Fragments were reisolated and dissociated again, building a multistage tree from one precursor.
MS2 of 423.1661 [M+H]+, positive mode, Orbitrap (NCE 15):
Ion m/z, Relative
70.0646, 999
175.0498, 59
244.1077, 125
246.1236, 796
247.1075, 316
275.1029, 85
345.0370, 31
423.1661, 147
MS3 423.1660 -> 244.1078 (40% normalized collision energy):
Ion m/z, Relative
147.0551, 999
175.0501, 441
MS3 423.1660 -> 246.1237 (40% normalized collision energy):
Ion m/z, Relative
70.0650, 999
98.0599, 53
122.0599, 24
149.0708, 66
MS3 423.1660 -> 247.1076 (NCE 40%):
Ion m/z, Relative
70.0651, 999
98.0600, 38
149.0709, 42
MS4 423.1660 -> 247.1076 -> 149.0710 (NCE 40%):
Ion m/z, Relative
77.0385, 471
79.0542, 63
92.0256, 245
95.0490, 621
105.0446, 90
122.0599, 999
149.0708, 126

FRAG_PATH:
C22H23N4O5+ -(C9H9NO3)-> C13H14N3O2+
C22H23N4O5+ -(C9H7NO3)-> C13H16N3O2+
C22H23N4O5+ -(C9H8N2O2)-> C13H15N2O3+ -(C5H6O2)-> C8H9N2O+
{"formula": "C22H22N4O5", "smiles": "COc1ccc(-c2noc(C3CCCN3C(=O)Nc3ccc4c(c3)OCCO4)n2)cc1", "name": "N-(2,3-dihydro-1,4-benzodioxin-6-yl)-2-[3-(4-methoxyphenyl)-1,2,4-oxadiazol-5-yl]pyrrolidine-1-carboxamide"}
